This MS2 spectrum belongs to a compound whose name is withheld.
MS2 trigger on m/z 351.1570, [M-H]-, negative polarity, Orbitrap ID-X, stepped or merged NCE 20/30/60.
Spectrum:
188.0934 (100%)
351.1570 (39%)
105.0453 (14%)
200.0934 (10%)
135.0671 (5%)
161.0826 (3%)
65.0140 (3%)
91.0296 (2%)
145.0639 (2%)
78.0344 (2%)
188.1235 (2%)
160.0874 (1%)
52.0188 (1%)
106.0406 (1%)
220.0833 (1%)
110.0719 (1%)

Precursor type [M-H]-; M(neutral) = 351.1570 + 1.0073 = 352.1643 Da.
Got 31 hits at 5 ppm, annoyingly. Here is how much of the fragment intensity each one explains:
C13H21ClN10 +1.0 ppm, 98%
C18H20N6O2 -1.4 ppm, 99%
C11H25F4N4O2P -2.4 ppm, 76%
C12H25ClF4N4O -2.9 ppm, 75%
C15H21FN6O3 -4.7 ppm, 99%
Rather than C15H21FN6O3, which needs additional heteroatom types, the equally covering C18H20N6O2 is selected (-1.4 ppm, RDBE 12).
Proposed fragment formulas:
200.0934 C10H10N5-, loss of C8H9NO2
188.0934 C9H10N5-, loss of C9H9NO2
161.0826 C8H9N4-, loss of C10H10N2O2
135.0671 C6H7N4-, loss of C12H12N2O2
105.0453 C6H5N2-, loss of C12H14N4O2
Rough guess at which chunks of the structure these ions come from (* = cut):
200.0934 *Cc1cn[nH]c1C(C*)c1n[nH]c(CC)n1
Final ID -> CCc1nc(C2CN(C(=O)c3ccc(OC)cc3)Cc3cn[nH]c32)n[nH]1 | C18H20N6O2
